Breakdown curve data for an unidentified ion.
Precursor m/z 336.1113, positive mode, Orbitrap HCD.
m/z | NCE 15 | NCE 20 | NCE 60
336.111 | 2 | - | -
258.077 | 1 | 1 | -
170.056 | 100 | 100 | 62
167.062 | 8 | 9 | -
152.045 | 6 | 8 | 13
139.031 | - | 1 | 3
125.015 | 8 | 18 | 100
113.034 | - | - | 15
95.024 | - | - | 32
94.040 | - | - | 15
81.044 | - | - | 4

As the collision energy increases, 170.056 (C6H8N3O3+) gives way to 125.015 (C7H6Cl+) as the dominant ion.
- Which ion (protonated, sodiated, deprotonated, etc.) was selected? [M+H]+
- Peak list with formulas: 170.056 C6H8N3O3+, 152.045 C6H6N3O2+, 125.015 C7H6Cl+, 113.034 C4H5N2O2+, 95.024 C4H3N2O+, 94.040 C4H4N3+
- Molecular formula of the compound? C16H18ClN3O3
- Output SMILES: C(c1ccccc1Cl)C(C)(C)NC(=O)Cn1ccc(C(=O)O)n1
